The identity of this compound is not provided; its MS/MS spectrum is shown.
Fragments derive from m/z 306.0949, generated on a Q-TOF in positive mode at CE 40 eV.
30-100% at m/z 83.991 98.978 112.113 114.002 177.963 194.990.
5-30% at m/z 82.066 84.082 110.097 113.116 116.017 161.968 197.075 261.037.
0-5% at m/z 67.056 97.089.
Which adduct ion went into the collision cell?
[M+H]+
Neutral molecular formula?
C11H19N3O3S2
Propose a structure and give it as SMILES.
COc1cc(S(=O)(=O)NC2CCCC2N(C)C)sn1
State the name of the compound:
N-[(1S,2S)-2-(dimethylamino)cyclopentyl]-3-methoxy-1,2-thiazole-5-sulfonamide
